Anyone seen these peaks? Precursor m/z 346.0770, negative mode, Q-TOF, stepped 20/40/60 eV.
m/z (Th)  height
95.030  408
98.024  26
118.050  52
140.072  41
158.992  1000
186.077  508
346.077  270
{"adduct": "[M-H]-", "formula": "C14H18FNO6S", "groups": "carboxylic acid, amide, sulfone, alcohol, benzene ring, aryl fluoride", "smiles": "CC(CC(=O)NCC(C)(O)C(=O)O)S(=O)(=O)c1ccc(F)cc1", "name": "3-[3-(4-fluorobenzenesulfonyl)butanamido]-2-hydroxy-2-methylpropanoic acid"}
